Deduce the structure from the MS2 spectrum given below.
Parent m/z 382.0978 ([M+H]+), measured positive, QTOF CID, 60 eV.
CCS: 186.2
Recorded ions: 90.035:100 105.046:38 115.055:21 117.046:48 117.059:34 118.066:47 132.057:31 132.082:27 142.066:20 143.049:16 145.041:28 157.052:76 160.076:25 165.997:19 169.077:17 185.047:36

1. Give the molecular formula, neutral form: C18H15N5O3S
2. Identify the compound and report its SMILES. CC1Cc2ccccc2N1C(=O)c1nc2n(n1)-c1ccccc1S(=O)(=O)N2
